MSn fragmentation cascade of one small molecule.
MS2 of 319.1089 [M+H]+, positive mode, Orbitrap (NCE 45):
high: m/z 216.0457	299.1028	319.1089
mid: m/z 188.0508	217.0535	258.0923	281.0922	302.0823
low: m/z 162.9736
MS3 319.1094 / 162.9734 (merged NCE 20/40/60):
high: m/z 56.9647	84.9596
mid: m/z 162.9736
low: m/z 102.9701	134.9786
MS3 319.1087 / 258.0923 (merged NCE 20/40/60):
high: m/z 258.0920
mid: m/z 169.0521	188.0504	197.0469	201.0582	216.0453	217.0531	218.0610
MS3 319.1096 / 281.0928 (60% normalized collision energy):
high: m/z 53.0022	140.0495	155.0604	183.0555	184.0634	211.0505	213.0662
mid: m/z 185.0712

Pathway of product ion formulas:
C16H16FN2O4+, minus CH3NO2 gives C15H13FNO2+
Q: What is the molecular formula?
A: C16H15FN2O4
Q: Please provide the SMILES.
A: c1(=O)c(C(=O)O)cn2c3c(c(C4(N)CC4)c(F)cc13)OCC2C
Q: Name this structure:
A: Pazufloxacin
